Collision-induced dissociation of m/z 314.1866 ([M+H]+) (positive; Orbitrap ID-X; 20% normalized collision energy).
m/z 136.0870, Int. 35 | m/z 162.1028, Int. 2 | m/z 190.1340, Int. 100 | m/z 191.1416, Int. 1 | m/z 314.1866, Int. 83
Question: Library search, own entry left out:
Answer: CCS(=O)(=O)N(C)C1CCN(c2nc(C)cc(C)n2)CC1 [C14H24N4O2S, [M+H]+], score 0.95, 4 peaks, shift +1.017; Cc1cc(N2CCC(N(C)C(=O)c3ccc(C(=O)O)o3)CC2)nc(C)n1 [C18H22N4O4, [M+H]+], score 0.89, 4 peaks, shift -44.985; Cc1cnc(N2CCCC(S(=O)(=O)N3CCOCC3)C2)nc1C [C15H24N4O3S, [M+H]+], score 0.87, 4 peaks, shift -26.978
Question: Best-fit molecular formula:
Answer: C18H23N3O2
Question: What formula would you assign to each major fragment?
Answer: 190.1340 C11H16N3+, 136.0870 C7H10N3+
Question: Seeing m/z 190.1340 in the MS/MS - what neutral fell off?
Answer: C7H8O2
Question: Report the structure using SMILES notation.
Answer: COc1ccc(OC2CCN(c3ncc(C)c(C)n3)CC2)cc1
Question: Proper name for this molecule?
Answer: 2-[4-(4-methoxyphenoxy)piperidin-1-yl]-4,5-dimethylpyrimidine
